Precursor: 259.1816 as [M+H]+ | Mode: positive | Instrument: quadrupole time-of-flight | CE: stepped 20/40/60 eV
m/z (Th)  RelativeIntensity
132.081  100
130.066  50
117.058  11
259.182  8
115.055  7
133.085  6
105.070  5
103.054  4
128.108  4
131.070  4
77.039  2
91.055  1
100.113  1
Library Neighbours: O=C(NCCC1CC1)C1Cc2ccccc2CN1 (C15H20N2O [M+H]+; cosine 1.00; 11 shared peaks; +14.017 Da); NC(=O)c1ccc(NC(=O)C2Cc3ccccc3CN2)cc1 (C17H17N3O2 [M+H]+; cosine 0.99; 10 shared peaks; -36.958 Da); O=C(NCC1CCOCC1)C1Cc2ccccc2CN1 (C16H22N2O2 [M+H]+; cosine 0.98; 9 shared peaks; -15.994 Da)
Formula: C16H22N2O
Smiles: CC(CC1CC1)NC(=O)C1Cc2ccccc2CN1
